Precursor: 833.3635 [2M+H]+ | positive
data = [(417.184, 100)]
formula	C22H28N2O4S
precursor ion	C44H57N4O8S2+
fragments	417.184 C22H29N2O4S+
instrument	Bruker timsTOF Pro 2
collision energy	20 eV
ccs	271.4
